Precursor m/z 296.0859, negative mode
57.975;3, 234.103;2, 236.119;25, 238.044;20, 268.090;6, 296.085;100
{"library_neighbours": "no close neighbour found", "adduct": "[M-H]-", "neutral_mass": "297.0936", "formula": "C16H15N3OS", "class": "Organoheterocyclic compounds / Benzoxazines", "groups": "aniline nitrogen, nitrile, benzene ring", "smiles": "c1c(-c2ccc(C#N)n2C)ccc2c1C(C)(C)OC(=S)N2", "name": "Tanaproget", "instrument": "Orbitrap ID-X", "collision_energy": "NCE 20"}
